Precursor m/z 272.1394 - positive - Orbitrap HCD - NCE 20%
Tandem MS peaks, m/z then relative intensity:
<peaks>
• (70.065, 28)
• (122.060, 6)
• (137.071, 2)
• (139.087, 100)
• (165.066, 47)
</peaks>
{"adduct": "[M+H]+", "neutral_mass": "271.1321", "diagnostic_ions": "70.065 = pyrrolinium (proline/pyrrolidine immonium)", "formula": "C15H17N3O2", "groups": "urea, benzene ring, pyrrolidine", "smiles": "Cc1ccc(NC(=O)N2CCCC2c2ccon2)cc1"}
